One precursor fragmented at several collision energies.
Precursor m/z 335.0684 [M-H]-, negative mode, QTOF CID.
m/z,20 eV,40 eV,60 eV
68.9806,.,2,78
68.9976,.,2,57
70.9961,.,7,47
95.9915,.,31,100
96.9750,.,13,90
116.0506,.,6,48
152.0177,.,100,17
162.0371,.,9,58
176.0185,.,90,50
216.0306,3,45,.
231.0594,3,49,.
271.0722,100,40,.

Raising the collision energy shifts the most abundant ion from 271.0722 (C12H13F2N2OS-) to 95.9915 (C4H2NS-).
{"formula": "C13H15F3N2O3S", "smiles": "O=C(Cc1csc(CC)n1)N1CCC(C(=O)O)(C(F)(F)F)C1", "name": "1-[2-(2-ethyl-1,3-thiazol-4-yl)acetyl]-3-(trifluoromethyl)pyrrolidine-3-carboxylic acid"}
